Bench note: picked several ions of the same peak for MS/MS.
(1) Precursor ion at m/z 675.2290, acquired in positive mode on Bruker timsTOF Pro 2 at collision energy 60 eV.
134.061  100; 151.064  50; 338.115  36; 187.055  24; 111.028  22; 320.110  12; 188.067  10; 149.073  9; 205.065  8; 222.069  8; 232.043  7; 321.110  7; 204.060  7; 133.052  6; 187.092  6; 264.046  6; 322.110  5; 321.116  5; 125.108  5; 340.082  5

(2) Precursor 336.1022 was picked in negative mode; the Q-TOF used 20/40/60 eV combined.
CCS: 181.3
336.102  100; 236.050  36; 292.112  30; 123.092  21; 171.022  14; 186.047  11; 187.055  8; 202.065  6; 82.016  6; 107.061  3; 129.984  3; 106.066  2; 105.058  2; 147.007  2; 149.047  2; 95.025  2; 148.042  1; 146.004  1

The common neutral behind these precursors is 337.1109 from 675.2290 as [2M+H]+, 337.1095 from 336.1022 as [M-H]-.
formula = C15H19N3O4S
fragments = from the [2M+H]+ precursor, 222.069 C10H12N3OS+; 204.060 C10H10N3S+; 134.061 C8H8NO+; 125.108 C7H13N2+
name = 2-methyl-3-[1-(2-methylpropyl)-1H-imidazole-4-sulfonamido]benzoic acid
smiles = Cc1c(NS(=O)(=O)c2cn(CC(C)C)cn2)cccc1C(=O)O
